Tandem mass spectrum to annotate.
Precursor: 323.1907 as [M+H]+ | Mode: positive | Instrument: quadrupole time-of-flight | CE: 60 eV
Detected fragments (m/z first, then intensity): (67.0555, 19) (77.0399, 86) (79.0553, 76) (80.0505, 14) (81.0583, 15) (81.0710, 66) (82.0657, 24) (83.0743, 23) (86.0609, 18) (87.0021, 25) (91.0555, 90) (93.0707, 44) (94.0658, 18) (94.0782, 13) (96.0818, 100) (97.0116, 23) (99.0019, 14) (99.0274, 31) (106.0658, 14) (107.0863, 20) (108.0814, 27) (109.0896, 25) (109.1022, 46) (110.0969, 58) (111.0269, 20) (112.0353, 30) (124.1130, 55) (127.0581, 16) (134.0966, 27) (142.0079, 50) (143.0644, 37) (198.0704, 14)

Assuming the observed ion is [M+H]+, M is 323.1907 - 1.0073 = 322.1834 Da.
Formula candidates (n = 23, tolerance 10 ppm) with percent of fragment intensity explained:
C13H27FN4O2S -1.4 ppm, 91%
C16H26N4OS +2.1 ppm, 100%
C9H23FN10S +6.9 ppm, 94%
m/z 86.0609 -> C4H8NO+ (from C16H26N4OS); no match within C9H23FN10S.
The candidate C16H26N4OS wins on explained fragment intensity; error +2.1 ppm, RDBE 6.
Fragment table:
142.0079 C4H4N3OS+, loss of C12H23N
124.1130 C8H14N+, loss of C8H13N3OS
110.0969 C7H12N+, loss of C9H15N3OS
109.1022 C8H13+, loss of C8H14N4OS
96.0818 C6H10N+, loss of C10H17N3OS
91.0555 C7H7+, loss of C9H20N4OS
81.0710 C6H9+, loss of C10H18N4OS
79.0553 C6H7+, loss of C10H20N4OS
77.0399 C6H5+, loss of C10H22N4OS
Which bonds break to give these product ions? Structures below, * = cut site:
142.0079 *C(=O)NCc1nnc(*)s1
124.1130 *N1CCCC1C1CCC1
109.1022 *CCCC(*)C1CCC1
81.0710 *CC(*)C1CCC1
Final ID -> CC(C)(C)c1nnc(CNC(=O)N2CCCC2C2CCC2)s1 | C16H26N4OS
